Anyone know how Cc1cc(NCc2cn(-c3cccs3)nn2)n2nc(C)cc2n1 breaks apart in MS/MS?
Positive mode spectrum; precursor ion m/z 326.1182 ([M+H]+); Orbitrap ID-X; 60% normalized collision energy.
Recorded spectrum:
Peak m/z	136.0214	109.0104	163.0978	122.0710	92.0491	148.0741	65.0382	136.0868
I	100	70	51	26	21	18	11	10
